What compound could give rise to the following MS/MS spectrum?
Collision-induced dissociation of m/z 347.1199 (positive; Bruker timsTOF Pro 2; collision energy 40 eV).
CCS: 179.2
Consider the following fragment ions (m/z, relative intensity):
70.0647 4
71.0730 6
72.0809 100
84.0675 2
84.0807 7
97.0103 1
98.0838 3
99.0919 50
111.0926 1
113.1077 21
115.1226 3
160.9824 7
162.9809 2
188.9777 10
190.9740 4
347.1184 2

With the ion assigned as [M+H]+, the free molecule has mass 347.1199 - 1.0073 = 346.1126.
Of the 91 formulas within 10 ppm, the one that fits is C15H23ClN2O3S (+2.4 ppm, RDBE 5).
Top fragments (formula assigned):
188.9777 C7H6ClO2S+, loss of C8H18N2O
160.9824 C6H6ClOS+, loss of C9H18N2O2
113.1077 C6H13N2+, loss of C9H11ClO3S
99.0919 C5H11N2+, loss of C10H13ClO3S
84.0807 C5H10N+, loss of C10H14ClNO3S
72.0809 C4H10N+, loss of C11H14ClNO3S
71.0730 C4H9N+, loss of C11H15ClNO3S
Matched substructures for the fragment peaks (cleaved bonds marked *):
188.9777 *c1cc(C)c(Cl)cc1S(*)(=O)=O
113.1077 *N1CCN(CC)CC1
99.0919 *CN1CCN(*)CC1
What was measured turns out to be CCN1CCN(S(=O)(=O)c2cc(Cl)c(C)cc2OCC)CC1, i.e. C15H23ClN2O3S.
